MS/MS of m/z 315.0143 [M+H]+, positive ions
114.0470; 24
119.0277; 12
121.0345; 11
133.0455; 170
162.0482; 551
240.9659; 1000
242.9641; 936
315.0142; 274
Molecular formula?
C12H12BrFN2O2
Identify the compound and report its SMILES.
CN1C(=O)NC2CC1(C)Oc1c(F)cc(Br)cc12
Instrument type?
Bruker timsTOF Pro 2
Which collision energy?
stepped 20/40/60 eV
CCS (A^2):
159.7
